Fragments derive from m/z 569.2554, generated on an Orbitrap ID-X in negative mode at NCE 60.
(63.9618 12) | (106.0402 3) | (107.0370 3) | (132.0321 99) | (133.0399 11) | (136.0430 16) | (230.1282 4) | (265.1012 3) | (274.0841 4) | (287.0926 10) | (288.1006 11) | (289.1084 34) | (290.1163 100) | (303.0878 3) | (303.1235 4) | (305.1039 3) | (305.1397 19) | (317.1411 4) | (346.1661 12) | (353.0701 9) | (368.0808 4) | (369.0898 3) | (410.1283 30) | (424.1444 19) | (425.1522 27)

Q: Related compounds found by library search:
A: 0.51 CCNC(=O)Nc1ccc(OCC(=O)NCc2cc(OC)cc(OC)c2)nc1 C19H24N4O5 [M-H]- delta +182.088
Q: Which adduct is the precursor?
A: [M+HCOO]-
Q: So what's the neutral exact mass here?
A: 524.2570
Q: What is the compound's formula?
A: C27H36N6O3S
Q: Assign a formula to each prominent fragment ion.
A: 424.1444 C21H22N5O3S-; 410.1283 C20H20N5O3S-; 63.9618 O2S-
Q: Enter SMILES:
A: Cc1cnc(Nc2ccc(OCCN3CCCC3)cc2)nc1Nc1cccc(S(=O)(=O)NC(C)(C)C)c1
Q: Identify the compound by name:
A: Fedratinib
